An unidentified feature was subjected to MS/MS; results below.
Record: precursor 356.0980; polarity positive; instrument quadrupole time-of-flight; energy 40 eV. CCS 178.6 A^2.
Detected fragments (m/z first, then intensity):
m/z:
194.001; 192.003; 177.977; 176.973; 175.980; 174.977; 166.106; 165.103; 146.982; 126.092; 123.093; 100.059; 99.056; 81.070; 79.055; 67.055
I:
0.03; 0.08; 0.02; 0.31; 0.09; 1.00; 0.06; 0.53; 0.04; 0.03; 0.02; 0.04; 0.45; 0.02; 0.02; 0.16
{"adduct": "[M+H]+", "formula": "C16H16ClF2N3O2", "smiles": "Cc1nnc(CC2CCC(NC(=O)c3ccc(F)c(Cl)c3F)C2)o1"}
